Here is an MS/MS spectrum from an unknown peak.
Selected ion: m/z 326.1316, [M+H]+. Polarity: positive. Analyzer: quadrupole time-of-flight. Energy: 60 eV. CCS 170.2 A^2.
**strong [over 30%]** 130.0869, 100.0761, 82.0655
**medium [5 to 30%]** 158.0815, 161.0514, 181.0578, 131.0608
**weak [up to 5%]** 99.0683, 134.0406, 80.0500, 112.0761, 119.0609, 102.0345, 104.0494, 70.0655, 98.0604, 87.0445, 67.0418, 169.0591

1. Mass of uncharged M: 325.1238
2. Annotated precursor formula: C15H18F2N3O3+
3. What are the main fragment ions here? 181.0578 C9H7F2N2+, 161.0514 C9H6FN2+, 158.0815 C7H12NO3+, 131.0608 C8H7N2+, 130.0869 C6H12NO2+, 100.0761 C5H10NO+, 99.0683 C5H9NO+, 82.0655 C5H8N+
4. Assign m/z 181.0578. C9H7F2N2+
5. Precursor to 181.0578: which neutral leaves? C6H11NO3
6. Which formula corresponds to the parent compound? C15H17F2N3O3
7. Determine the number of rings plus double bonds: 8
8. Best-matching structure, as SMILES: COC(=O)C1CC(O)CN1Cc1nc2ccccc2n1C(F)F
